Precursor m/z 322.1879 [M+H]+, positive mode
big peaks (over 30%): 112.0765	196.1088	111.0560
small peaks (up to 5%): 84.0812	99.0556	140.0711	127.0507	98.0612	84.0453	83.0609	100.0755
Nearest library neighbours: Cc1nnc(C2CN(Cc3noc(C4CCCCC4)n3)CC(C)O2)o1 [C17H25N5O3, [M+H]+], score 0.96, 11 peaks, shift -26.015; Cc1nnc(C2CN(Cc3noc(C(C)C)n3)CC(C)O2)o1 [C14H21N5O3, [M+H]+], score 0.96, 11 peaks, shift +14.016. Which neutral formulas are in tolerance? C15H23N5O3 (+1.7 ppm), C14H27NO7 (+5.8 ppm), C15H26ClF2N3 (+7.1 ppm); 16 CHNOPSFCl formulas within 10 ppm. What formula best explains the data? C15H23N5O3. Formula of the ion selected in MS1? C15H24N5O3+. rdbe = 7. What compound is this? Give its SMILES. Cc1nnc(C2CN(Cc3noc(C(C)(C)C)n3)CC(C)O2)o1. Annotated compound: (2R,6R)-4-[(5-tert-butyl-1,2,4-oxadiazol-3-yl)methyl]-2-methyl-6-(5-methyl-1,3,4-oxadiazol-2-yl)morpholine. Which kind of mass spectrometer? Bruker timsTOF Pro 2. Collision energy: 40 eV. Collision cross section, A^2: 176.1.
